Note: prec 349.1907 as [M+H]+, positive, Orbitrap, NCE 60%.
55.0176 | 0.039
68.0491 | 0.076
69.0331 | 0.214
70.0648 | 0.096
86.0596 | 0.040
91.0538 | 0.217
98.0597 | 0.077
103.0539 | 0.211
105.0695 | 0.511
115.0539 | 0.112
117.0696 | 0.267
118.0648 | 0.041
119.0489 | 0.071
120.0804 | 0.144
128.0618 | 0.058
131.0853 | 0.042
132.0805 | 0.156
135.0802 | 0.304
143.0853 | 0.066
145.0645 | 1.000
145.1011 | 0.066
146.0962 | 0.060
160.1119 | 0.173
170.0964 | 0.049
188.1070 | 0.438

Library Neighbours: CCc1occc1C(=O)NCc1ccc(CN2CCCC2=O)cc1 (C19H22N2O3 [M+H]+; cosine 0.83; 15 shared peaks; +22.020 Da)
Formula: C22H24N2O2
Diagnostic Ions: 91.0538 = benzyl/tropylium, 70.0648 = pyrrolinium (proline/pyrrolidine immonium)
Groups: amide; lactam; benzene ring
Smiles: O=C(NCc1ccc(CN2CCCC2=O)cc1)c1cccc2c1CCC2
